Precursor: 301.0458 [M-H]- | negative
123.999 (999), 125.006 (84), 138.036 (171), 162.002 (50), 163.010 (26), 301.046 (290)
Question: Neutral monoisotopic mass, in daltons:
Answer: 302.0525
Question: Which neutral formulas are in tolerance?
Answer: C15H11FN2O2S (+1.8 ppm), C8H19N2O4PS2 (+2.3 ppm), C13H10F4N2S (+9.9 ppm); 64 CHNOPSFCl formulas within 10 ppm
Question: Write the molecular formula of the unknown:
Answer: C15H11FN2O2S
Question: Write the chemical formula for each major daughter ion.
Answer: 123.999 C6H4OS-
Question: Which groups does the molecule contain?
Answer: phenol; thioether; benzene ring; aryl fluoride
Question: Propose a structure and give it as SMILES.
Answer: Oc1ccccc1SCc1nnc(-c2cccc(F)c2)o1
Question: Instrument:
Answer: Bruker timsTOF Pro 2
Question: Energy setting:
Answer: 20 eV
Question: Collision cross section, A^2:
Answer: 163.4
